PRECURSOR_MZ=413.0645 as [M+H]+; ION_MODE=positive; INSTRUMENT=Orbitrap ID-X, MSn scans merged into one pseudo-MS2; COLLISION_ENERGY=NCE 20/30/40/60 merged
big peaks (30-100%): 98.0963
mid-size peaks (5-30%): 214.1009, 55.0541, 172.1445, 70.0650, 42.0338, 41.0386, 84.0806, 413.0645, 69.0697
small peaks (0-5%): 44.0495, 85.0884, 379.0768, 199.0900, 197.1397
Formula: C16H21BrN4O2S
Precursor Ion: C16H22BrN4O2S+
Fragments: 214.1009 C9H16N3OS+, 172.1445 C8H18N3O+, 98.0963 C6H12N+, 70.0650 C4H8N+, 55.0541 C4H7+
Smiles: O=C(CCN1CCCCC1)NNC(=S)NC(=O)c1ccc(Br)cc1
